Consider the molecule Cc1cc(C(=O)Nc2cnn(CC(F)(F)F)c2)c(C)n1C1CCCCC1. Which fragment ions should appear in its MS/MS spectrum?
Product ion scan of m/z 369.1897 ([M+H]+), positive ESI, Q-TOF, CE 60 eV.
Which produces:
# 质荷比	相对强度	归属
67.054	0.03	C5H7+
79.054	0.03	C6H7+
80.049	0.09
81.057	0.12
83.086	0.05	C6H11+
94.065	0.09	C6H8N+
96.081	0.37	C6H10N+
110.021	0.04
122.060	1.00	C7H8NO+
204.138	0.02	C13H18NO+
CCS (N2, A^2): 192.6
